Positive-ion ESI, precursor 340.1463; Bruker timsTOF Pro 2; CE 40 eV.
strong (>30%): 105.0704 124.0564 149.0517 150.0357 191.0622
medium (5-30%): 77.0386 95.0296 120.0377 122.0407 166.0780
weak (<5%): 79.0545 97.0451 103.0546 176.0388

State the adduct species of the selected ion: [M+H]+
Empirical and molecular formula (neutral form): C19H18FN3O2
Write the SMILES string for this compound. Cc1nc(C(NC(=O)Cc2ccccc2C)c2ccccc2F)no1
